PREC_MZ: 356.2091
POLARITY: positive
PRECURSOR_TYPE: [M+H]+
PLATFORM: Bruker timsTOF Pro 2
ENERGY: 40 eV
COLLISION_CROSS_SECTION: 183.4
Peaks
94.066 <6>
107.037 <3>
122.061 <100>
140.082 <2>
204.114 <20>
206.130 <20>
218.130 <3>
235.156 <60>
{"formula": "C19H25N5O2", "name": "6-[1-(2-ethyl-1H-pyrrole-3-carbonyl)pyrrolidin-3-yl]-2-(pyrrolidin-1-yl)pyrimidin-4-ol", "smiles": "CCc1[nH]ccc1C(=O)N1CCC(c2cc(O)nc(N3CCCC3)n2)C1"}
